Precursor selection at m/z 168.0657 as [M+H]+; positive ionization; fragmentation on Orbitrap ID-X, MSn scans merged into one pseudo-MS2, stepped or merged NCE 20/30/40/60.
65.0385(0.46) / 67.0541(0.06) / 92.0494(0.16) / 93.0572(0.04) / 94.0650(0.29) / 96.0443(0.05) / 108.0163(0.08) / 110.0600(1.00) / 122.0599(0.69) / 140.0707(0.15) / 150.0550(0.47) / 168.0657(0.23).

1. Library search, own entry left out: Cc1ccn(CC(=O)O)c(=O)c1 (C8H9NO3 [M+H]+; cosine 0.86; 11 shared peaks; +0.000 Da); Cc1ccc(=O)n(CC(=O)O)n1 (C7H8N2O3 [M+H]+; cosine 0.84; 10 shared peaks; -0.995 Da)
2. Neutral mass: 167.0582
3. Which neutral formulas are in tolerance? C8H9NO3 (+1.1 ppm), C6H11F2NS (+2.4 ppm)
4. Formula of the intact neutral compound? C8H9NO3
5. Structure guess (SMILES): Cc1cccn(CC(=O)O)c1=O
